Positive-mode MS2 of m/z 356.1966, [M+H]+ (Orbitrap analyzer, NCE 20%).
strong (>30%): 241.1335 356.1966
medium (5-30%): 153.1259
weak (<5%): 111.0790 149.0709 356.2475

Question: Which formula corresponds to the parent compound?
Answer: C20H25N3O3
Question: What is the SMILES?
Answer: COCC1(CNC(=O)c2cnccc2N(C)C)OCCc2ccccc21
